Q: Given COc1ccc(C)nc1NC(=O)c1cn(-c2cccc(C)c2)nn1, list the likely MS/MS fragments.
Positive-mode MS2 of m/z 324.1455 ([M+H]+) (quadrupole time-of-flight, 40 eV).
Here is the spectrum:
m/z          int
=========================
264.113      100
107.073      81
120.081      43
148.076      28
131.073      28
164.058      20
92.051       20
158.061      17
124.064      15
130.066      15
253.121      15
179.082      14
